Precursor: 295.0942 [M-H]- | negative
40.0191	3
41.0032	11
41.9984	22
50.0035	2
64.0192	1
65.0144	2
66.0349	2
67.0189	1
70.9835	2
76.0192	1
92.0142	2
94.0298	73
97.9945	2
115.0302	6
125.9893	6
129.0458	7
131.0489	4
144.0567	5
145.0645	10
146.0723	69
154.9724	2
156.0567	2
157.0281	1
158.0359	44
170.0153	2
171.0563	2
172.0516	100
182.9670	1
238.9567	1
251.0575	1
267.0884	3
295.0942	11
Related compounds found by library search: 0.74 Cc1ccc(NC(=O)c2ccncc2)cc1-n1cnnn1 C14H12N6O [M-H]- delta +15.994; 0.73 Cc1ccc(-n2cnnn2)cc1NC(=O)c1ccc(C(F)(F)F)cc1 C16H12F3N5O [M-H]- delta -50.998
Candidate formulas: C9H13ClN10 (+0.5 ppm), C19H14F2O (+0.7 ppm), C12H22FO3PS (+1.2 ppm), C14H12N6O2 (-2.4 ppm); 20 CHNOPSFCl formulas within 5 ppm
From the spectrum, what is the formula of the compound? C14H12N6O2
Proposed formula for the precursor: C14H11N6O2-
Annotated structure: Cc1nnnn1-c1cccc(NC(=O)c2ccc(=O)[nH]c2)c1
Which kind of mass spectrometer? Orbitrap ID-X, MSn scans merged into one pseudo-MS2
Energy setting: NCE 20/30/40/60 merged
